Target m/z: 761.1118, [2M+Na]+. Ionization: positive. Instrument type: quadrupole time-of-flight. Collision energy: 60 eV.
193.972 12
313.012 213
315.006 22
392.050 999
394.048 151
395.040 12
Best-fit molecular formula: C18H15N3O2S2. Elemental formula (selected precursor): C36H30N6NaO4S4+. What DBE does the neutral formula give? 13. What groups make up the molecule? amide; benzene ring; thiophene; thiazole. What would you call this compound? N-[3-(cyclopropylcarbamoyl)phenyl]-2-(thiophen-2-yl)-1,3-thiazole-4-carboxamide. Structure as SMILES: O=C(NC1CC1)c1cccc(NC(=O)c2csc(-c3cccs3)n2)c1.
